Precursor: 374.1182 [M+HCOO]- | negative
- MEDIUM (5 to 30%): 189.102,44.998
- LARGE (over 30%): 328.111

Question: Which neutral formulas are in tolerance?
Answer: C17H19N3O2S (+0.6 ppm), C11H25Cl2N5S (-2.4 ppm), C12H20ClN7S (+3.2 ppm), C12H14F3N7O (-3.6 ppm); 27 CHNOPSFCl formulas within 5 ppm
Question: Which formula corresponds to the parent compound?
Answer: C17H19N3O2S
Question: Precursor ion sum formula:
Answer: C18H20N3O4S-
Question: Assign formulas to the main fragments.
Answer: 328.111 C17H18N3O2S-
Question: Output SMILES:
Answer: CC(=O)N1CCc2ccc(NC(=O)NCc3cccs3)cc2C1
Question: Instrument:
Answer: Orbitrap ID-X
Question: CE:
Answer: NCE 15%
